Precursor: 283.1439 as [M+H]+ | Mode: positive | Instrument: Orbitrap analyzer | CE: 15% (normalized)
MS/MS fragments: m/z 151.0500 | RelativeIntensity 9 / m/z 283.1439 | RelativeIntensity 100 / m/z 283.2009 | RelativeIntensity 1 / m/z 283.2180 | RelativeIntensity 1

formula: C17H18N2O2
rdbe: 10
groups: amide; methoxy; benzene ring; pyridine
smiles: COc1ccc(NC(=O)C(c2ccccc2)C2CC2)cn1
